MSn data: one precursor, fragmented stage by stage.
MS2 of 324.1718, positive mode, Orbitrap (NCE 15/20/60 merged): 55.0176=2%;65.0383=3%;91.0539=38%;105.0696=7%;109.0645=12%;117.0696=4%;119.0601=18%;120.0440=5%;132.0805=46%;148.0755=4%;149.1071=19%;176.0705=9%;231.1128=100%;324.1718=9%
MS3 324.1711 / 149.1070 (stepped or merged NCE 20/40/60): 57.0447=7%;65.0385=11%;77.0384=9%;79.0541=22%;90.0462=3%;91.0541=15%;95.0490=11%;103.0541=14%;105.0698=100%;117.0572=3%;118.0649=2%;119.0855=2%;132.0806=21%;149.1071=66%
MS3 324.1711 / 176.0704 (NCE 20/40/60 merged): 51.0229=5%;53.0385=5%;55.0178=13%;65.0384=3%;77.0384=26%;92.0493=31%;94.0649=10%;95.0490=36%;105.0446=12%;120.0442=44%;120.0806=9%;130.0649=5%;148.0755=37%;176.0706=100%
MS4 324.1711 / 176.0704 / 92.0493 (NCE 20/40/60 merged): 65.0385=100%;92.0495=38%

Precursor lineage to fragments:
C19H22N3O2+, minus C10H9NO2 gives C9H13N2+
C19H22N3O2+, minus C9H12N2 gives C10H10NO2+, minus C4H4O2 gives C6H6N+
Q: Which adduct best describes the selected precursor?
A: [M+H]+
Q: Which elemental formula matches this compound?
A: C19H21N3O2
Q: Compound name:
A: 4-{2-[1-(4-methylphenyl)ethylidene]hydrazino}-4-oxo-N-phenylbutanamide
Q: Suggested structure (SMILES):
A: CC(=NNC(=O)CCC(=O)Nc1ccccc1)c1ccc(C)cc1
